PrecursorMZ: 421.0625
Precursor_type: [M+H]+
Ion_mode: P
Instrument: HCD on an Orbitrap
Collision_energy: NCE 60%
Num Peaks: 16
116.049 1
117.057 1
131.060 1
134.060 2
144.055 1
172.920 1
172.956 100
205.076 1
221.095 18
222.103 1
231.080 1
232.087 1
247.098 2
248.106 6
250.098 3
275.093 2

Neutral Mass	420.0545
Precursor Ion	C22H15Cl2N4O+
Fragments	172.956 C7H3Cl2O+
Formula	C22H14Cl2N4O
Rdbe	17
Groups	amide; benzene ring; indole; pyrazole; aryl chloride
Smiles	O=C(Nc1ccc2[nH]nc(-c3ccc4[nH]ccc4c3)c2c1)c1c(Cl)cccc1Cl
Name	MD2-TLR4-IN-1
